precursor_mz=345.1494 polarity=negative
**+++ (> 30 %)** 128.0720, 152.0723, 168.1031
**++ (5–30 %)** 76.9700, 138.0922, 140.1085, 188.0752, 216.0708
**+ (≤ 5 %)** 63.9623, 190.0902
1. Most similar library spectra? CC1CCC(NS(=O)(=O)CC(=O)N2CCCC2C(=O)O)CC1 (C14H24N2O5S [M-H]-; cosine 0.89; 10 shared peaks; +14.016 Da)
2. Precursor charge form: [M-H]-
3. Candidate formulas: C15H26N2O5S (+1.3 ppm), C10H27ClN6O3S (+3.7 ppm), C21H21F3O (+6.4 ppm); 65 CHNOPSFCl formulas within 10 ppm
4. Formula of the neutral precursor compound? C15H26N2O5S
5. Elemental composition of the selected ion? C15H25N2O5S-
6. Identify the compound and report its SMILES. CC1CCC(NS(=O)(=O)CC(=O)N2CCCCC2C(=O)O)CC1
7. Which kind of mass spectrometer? Bruker timsTOF Pro 2
8. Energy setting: 40 eV
9. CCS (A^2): 179.8
